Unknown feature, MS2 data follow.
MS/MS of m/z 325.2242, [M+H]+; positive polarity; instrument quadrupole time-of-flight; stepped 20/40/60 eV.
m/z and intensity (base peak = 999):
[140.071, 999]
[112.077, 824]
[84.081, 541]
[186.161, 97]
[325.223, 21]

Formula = C16H28N4O3
Groups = amide; lactam; urea; piperazine
Smiles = CN(C)C(=O)N1CCN(C(=O)CN2CCCCC2=O)C(C)(C)C1
